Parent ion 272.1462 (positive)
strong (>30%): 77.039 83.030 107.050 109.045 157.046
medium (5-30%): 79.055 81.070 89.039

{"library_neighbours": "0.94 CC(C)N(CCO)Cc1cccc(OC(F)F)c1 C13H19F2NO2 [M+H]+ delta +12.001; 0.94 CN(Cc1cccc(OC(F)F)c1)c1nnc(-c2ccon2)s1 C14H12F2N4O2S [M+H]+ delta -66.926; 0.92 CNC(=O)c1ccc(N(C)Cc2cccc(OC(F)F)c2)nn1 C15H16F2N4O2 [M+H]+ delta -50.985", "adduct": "[M+H]+", "neutral_mass": "271.1384", "formula": "C14H19F2NO2", "fragments": "109.045 C7H6F+, 107.050 C7H7O+, 77.039 C6H5+", "smiles": "OCC1CCC(NCc2cccc(OC(F)F)c2)C1", "instrument": "Bruker timsTOF Pro 2", "collision_energy": "60 eV", "ccs": "160.9"}
